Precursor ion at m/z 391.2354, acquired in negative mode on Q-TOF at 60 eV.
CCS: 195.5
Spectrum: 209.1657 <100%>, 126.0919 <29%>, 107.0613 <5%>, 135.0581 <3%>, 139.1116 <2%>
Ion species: [M+HCOO]-. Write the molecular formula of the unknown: C19H30N4O2. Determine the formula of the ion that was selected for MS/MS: C20H31N4O4-. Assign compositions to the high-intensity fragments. 209.1657 C12H21N2O-; 126.0919 C7H12NO-; 107.0613 C6H7N2-. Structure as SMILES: Cc1n[nH]c(C)c1CC(=O)N1CCC(NC(=O)C2CCCCC2)CC1.
